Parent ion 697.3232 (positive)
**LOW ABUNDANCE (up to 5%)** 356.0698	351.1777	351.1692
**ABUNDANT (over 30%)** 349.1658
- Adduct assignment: [2M+H]+
- Best-fit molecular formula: C20H20N4O2
- Identify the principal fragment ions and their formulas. 349.1658 C20H21N4O2+
- Which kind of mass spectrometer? Bruker timsTOF Pro 2
- Collision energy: 20 eV
- Collision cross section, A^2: 270.8
